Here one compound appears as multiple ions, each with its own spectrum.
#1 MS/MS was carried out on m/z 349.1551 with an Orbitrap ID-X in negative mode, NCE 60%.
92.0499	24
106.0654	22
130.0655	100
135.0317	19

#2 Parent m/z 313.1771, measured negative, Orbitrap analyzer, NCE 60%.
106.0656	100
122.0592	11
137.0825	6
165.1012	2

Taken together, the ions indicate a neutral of 314.1857 from 349.1551 as [M+Cl]-; 314.1844 from 313.1771 as [M-H]-.
1. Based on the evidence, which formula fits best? C16H22N6O
2. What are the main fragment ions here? from the [M+Cl]- precursor, 92.0499 C6H6N-
3. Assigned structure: CN(C)c1ncc(NC(=O)Nc2ccccc2C)c(N(C)C)n1
